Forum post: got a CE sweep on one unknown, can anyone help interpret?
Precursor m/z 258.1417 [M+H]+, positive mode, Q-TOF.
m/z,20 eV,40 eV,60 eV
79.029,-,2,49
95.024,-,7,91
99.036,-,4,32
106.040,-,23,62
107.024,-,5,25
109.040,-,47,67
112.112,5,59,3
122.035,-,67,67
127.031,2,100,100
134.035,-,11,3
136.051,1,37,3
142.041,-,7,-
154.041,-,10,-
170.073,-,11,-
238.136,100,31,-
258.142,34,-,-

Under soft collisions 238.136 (C12H17FN3O+) leads; under hard collisions 127.031 (C5H4FN2O+) leads.
1. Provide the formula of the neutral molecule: C12H17F2N3O
2. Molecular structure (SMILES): C1CCCCCCN1C(=O)c1c[nH]nc1C(F)F
